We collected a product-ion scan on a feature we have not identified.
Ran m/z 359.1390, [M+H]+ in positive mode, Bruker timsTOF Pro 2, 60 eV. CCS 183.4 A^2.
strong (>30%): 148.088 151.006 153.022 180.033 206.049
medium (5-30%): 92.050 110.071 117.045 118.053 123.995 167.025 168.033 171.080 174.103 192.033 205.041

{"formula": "C17H19ClN6O", "smiles": "Cc1c(Cl)cnc(NCC2CCC(c3nc(C4CC4)n[nH]3)O2)c1C#N"}
